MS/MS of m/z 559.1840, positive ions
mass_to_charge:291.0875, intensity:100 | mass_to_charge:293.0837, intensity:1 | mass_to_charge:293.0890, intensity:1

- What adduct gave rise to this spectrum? [2M+Na]+
- Suggest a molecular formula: C13H17ClN2O2
- Instrument: Bruker timsTOF Pro 2
- Collision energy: 20/40 eV combined
- CCS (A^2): 246.0
